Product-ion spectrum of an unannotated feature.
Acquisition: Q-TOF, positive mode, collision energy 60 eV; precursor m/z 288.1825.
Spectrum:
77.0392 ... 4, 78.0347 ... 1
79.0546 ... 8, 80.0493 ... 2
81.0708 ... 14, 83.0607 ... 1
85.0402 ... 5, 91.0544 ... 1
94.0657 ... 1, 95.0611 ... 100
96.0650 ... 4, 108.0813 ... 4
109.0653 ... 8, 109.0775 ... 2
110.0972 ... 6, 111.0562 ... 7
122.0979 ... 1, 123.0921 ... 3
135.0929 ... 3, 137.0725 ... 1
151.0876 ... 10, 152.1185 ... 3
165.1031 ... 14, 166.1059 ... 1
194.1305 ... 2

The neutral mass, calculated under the [M+H]+ assumption, is 288.1825 - 1.0073 = 287.1752 Da.
Of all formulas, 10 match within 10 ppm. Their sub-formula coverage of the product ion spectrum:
C12H22FN5O2 -1.8 ppm, 98%
C15H21N5O +2.1 ppm, 98%
C13H26N3O2P -3.6 ppm, 98%
Tie-break: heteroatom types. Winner C15H21N5O (+2.1 ppm, RDBE 8); runner-up C12H22FN5O2 needs more element kinds.
The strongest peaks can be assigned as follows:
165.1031 C9H13N2O+, loss of C6H9N3
151.0876 C8H11N2O+, loss of C7H11N3
111.0562 C5H7N2O+, loss of C10H15N3
110.0972 C7H12N+, loss of C8H10N4O
95.0611 C5H7N2+, loss of C10H15N3O
81.0708 C6H9+, loss of C9H13N5O
79.0546 C6H7+, loss of C9H15N5O
Interpreted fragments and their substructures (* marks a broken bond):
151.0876 *C1CCCC1(*)c1nnc(C)o1
110.0972 *N1CC2CCCC2(*)C1
95.0611 *Cc1n[nH]cc1C
We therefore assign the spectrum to Cc1nnc(C23CCCC2CN(Cc2n[nH]cc2C)C3)o1, a compound of formula C15H21N5O.
